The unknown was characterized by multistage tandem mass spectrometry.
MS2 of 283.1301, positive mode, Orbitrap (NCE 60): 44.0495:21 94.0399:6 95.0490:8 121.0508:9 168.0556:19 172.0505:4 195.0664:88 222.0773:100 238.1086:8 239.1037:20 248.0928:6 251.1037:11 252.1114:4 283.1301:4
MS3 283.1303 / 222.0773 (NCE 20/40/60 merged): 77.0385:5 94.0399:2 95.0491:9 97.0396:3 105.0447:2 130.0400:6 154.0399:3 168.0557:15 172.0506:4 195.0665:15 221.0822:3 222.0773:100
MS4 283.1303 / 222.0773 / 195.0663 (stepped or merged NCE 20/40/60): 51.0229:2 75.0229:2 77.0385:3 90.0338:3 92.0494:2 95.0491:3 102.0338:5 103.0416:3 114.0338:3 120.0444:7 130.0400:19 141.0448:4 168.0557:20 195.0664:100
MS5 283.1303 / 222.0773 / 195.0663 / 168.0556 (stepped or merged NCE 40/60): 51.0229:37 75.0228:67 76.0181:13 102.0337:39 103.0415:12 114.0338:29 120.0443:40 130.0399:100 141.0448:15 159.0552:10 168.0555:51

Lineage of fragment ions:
C14H15N6O+, minus C2H7NO gives C12H8N5+, minus CHN gives C11H7N4+, minus CHN gives C10H6N3+
{"adduct": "[M+H]+", "formula": "C14H14N6O", "smiles": "c12nccnc1c(NCCO)nc(Nc1ccccc1)n2"}
